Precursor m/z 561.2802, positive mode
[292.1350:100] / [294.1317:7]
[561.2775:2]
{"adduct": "[2M+Na]+", "neutral_mass": "269.1449", "formula": "C14H23NO2S", "rdbe": "4", "instrument": "Bruker timsTOF Pro 2", "collision_energy": "20/40/60 eV combined", "ccs": "239.3"}
